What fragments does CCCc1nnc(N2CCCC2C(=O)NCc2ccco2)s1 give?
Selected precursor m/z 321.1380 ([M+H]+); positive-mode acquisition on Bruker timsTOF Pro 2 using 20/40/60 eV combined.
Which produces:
81.0339: 38 C5H5O+; 84.9858: 6 C2HN2S+; 127.0334: 36 C5H7N2S+; 129.0292: 2; 196.0911: 100 C9H14N3S+; 198.0875: 6; 224.0859: 25 C10H14N3OS+; 321.1382: 24 C15H21N4O2S+
